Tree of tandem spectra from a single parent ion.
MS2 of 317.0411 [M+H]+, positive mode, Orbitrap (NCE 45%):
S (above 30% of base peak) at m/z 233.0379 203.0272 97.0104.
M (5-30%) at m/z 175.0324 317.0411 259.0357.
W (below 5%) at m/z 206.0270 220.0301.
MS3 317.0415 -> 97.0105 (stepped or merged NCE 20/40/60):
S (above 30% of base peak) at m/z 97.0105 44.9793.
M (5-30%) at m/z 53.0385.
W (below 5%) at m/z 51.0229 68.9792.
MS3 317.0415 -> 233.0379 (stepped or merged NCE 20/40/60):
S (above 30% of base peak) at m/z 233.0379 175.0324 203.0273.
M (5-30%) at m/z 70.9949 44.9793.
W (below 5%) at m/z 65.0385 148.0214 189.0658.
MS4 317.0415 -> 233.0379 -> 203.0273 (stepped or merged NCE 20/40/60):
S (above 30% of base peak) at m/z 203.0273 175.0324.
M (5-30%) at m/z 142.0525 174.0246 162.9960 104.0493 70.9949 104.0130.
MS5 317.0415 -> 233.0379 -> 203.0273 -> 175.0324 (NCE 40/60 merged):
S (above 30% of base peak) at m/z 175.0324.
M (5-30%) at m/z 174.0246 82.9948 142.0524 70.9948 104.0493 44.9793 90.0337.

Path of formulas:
C15H13N2O2S2+ -(C10H8N2O2S)-> C5H5S+
C15H13N2O2S2+ -(C4H4S)-> C11H9N2O2S+ -(CH2O)-> C10H7N2OS+ -(CO)-> C9H7N2S+
Top-ranked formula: C15H12N2O2S2. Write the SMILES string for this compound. c1cc(Cc2csc(Nc3ccc4c(c3)OCO4)n2)cs1.
